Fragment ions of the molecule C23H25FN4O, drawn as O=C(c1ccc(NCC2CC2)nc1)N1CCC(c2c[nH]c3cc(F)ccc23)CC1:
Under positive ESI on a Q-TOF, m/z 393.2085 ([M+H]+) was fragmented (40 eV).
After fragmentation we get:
121.0400, 1000 C6H5N2O+ | 175.0869, 266 C10H11N2O+ | 177.1027, 163 C10H13N2O+ | 393.2083, 135 C23H26FN4O+ | 133.0399, 98 C7H5N2O+ | 339.1617, 37 C19H20FN4O+ | 123.0542, 34 C6H7N2O+ | 217.0772, 31 C12H10FN2O+
93.0449, 29 C5H5N2+ | 135.0555, 29 C7H7N2O+ | 351.1614, 23 C20H20FN4O+
